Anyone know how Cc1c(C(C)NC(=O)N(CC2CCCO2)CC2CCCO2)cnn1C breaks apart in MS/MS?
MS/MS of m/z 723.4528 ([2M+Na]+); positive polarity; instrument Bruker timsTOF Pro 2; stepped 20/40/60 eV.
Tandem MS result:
137.0601:13 179.1071:7 208.1317:3 251.1365:7 373.2207:100
CCS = 265.8
